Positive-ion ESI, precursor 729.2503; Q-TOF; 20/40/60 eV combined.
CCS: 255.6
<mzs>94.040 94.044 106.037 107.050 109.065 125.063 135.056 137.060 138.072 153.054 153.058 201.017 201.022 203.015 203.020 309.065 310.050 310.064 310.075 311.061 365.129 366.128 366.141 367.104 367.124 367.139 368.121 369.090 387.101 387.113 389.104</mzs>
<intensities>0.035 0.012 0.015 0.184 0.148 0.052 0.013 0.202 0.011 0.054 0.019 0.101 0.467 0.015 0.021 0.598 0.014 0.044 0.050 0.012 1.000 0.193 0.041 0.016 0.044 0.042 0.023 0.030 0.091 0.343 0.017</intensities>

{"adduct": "[2M+H]+", "neutral_mass": "364.1205", "formula": "C16H20N4O4S", "smiles": "COc1ccc(OC)c(S(=O)(=O)Nc2nn(C(C)(C)C)cc2C#N)c1"}
